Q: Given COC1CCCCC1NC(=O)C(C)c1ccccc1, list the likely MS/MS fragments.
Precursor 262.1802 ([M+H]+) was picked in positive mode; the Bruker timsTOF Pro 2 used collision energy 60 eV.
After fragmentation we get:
77.0389:58[C6H5+] 79.0546:49[C6H7+] 81.0703:16[C6H9+] 98.0972:11[C6H12N+] 103.0550:36[C8H7+] 105.0707:100[C8H9+]
CCS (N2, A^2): 159.7
